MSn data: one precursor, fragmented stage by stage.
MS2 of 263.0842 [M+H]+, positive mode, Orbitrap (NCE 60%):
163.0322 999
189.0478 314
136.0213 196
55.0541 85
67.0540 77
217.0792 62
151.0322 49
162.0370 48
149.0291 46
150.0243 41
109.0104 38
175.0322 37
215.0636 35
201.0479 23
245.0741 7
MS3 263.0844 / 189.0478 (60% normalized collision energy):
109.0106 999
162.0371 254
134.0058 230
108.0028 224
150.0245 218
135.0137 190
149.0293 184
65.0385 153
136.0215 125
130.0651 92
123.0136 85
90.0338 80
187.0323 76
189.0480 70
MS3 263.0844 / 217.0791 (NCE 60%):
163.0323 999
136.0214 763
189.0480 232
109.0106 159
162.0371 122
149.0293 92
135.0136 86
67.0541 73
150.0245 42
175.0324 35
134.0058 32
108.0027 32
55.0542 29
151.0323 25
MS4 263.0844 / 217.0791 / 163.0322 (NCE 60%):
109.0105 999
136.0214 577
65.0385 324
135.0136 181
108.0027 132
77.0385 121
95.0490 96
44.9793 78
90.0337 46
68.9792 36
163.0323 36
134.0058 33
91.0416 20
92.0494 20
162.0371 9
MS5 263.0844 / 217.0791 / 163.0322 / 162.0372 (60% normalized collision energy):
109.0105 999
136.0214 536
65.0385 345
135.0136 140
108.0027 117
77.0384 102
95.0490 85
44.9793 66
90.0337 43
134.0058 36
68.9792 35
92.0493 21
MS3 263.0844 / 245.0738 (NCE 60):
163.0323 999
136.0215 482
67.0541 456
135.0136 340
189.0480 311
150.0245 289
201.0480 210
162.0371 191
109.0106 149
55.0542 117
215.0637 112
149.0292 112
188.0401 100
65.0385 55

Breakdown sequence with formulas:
C13H15N2O2S+, minus C3H6O2 gives C10H9N2S+
C13H15N2O2S+, minus CH2O2 gives C12H13N2S+, minus C4H6 gives C8H7N2S+
C13H15N2O2S+, minus H2O gives C13H13N2OS+
Neutral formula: C13H14N2O2S. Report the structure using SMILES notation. O=C(O)C1CCN(c2nc3ccccc3s2)CC1.
